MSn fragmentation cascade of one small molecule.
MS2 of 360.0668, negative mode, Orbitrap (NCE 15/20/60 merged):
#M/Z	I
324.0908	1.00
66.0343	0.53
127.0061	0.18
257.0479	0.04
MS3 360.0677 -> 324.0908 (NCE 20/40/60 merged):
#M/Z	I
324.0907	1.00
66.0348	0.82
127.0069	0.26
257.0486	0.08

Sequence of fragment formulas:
C18H16Cl2N3O- -(ClH)-> C18H15ClN3O-
Question: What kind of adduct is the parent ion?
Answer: [M+Cl]-
Question: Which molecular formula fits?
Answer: C18H16ClN3O
Question: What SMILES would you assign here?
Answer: O=C(CC(c1ccccc1)n1cccc1)Nc1ccc(Cl)nc1
Question: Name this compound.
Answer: EiM08-39230
